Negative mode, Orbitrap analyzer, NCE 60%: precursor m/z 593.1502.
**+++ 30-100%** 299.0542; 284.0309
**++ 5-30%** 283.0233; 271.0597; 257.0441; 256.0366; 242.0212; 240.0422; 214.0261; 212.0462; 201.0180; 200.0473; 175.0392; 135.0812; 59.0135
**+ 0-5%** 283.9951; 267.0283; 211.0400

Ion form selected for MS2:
[M-H]-
Formula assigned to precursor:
C27H29O15-
Note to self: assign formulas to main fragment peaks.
299.0542 C16H11O6-; 284.0309 C15H8O6-; 283.0233 C15H7O6-; 257.0441 C14H9O5-; 256.0366 C14H8O5-
What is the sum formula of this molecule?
C27H30O15
Degrees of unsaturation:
13
Class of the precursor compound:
Phenylpropanoids and polyketides > Coumarins and derivatives > Coumarin glycosides
Natural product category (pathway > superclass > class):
Shikimates and Phenylpropanoids > Coumarins > Simple coumarins
Detected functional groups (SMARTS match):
phenol; alcohol; methoxy; glycoside; benzene ring
Which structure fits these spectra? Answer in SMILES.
COc1cc(OC2OC(COC3OCC(O)(CO)C3O)C(O)C(O)C2O)c2c(-c3ccc(O)c(O)c3)cc(=O)oc2c1
Which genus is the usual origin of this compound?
Hintonia
